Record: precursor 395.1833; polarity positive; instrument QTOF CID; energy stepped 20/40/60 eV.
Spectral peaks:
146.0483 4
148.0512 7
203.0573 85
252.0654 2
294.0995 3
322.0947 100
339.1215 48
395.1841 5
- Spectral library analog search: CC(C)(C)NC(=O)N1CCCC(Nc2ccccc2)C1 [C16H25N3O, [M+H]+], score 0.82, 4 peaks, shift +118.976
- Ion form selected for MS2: [M+H]+
- Formulas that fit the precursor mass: C20H22N6O3 (+1.7 ppm), C19H32ClFO3S (+3.9 ppm), C18H32FO4PS (+4.4 ppm), C22H28F2O2S (-4.5 ppm), C24H26O5 (-5.1 ppm); 106 CHNOPSFCl formulas within 10 ppm
- So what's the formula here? C20H22N6O3
- What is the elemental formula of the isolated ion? C20H23N6O3+
- Identify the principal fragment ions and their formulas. 339.1215 C16H15N6O3+; 322.0947 C16H12N5O3+; 203.0573 C9H7N4O2+
- Write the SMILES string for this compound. Cc1c(C(=O)Nc2cccc(C(=O)NC(C)(C)C)c2)cnn1-c1ccc(=O)[nH]n1
